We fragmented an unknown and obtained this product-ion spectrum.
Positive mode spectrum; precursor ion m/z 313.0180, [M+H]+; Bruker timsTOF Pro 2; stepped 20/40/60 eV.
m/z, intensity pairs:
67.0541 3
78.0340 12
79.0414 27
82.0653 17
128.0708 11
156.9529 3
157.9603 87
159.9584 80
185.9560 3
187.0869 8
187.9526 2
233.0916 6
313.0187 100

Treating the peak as [M+H]+ leaves a neutral of 313.0180 - 1.0073 = 312.0107 Da.
Allowing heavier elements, C12H13BrN2O3 fits at -0.7 ppm (RDBE 7).
MS2 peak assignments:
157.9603 C5H5BrN+, loss of C7H9NO3
128.0708 C6H10NO2+, loss of C6H4BrNO
82.0653 C5H8N+, loss of C7H6BrNO3
79.0414 C5H5N+, loss of C7H9BrNO3
78.0340 C5H4N+, loss of C7H10BrNO3
Fragment-to-structure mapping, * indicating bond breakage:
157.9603 *c1ccncc1Br
128.0708 *N1CCC(C(=O)O)CC1
82.0653 *C1CCN(*)CC1
79.0414 *c1ccncc1*
The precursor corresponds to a C12H13BrN2O3 species with structure O=C(O)C1CCN(C(=O)c2ccncc2Br)CC1.
Be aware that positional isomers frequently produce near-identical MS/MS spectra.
